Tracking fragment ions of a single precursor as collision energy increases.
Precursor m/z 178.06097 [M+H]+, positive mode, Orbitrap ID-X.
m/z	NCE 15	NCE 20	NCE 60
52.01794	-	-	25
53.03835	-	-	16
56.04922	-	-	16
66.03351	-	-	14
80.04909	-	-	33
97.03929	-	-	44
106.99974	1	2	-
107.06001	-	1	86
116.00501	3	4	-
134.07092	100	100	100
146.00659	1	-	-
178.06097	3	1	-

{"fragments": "134.07092 C7H8N3+", "formula": "C8H7N3O2", "smiles": "Cc1cn2ccnc(C(=O)O)c2n1"}
